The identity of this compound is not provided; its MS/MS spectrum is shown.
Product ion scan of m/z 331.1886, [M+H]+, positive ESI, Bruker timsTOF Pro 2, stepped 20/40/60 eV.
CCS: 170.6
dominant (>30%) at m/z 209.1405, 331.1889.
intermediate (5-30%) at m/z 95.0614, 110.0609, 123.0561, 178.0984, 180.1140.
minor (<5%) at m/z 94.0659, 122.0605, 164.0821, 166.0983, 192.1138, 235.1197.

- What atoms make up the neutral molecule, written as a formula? C16H22N6O2
- Write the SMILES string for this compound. CN(C)c1nc(O)cc(C2CCN(C(=O)Cc3ccnn3C)C2)n1
- Any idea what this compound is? 1-{3-[2-(dimethylamino)-6-hydroxypyrimidin-4-yl]pyrrolidin-1-yl}-2-(1-methyl-1H-pyrazol-5-yl)ethan-1-one
